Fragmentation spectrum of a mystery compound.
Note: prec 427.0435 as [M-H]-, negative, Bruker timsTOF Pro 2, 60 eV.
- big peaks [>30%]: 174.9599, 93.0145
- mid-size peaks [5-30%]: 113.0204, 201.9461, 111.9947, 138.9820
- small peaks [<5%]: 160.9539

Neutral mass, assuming [M-H]-: 427.0435 + 1.0073 = 428.0508 Da.
Accurate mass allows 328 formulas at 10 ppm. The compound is C19H16Cl2F2N2O3 (+0.4 ppm, 11 rings plus double bonds).
What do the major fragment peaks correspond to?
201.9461 C7H2Cl2NO2-, loss of C12H13F2NO
113.0204 C6H3F2-, loss of C13H12Cl2N2O3
111.9947 C5H3ClN-, loss of C14H12ClF2NO3
93.0145 C6H2F-, loss of C13H13Cl2FN2O3
Assigned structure c1(Cl)cc(NC(=O)C2CCN(C(=O)c3ccc(F)cc3F)CC2)cc(Cl)c1O; molecular formula C19H16Cl2F2N2O3.
